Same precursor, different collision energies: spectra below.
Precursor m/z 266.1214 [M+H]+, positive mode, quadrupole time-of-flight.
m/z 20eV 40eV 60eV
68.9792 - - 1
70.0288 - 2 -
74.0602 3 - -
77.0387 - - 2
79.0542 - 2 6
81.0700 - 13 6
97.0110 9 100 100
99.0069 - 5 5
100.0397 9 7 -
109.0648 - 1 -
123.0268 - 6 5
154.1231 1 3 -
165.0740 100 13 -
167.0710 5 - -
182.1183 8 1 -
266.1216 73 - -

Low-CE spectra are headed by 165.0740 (C10H13S+); high-CE spectra are headed by 97.0110 (C5H5S+).
- Annotate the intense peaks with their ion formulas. 165.0740 C10H13S+, 97.0110 C5H5S+, 81.0700 C6H9+
- Elemental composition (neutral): C14H19NO2S
- Identify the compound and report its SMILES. C(=O)(N1CC(O)C1)C1(c2cccs2)CCCCC1
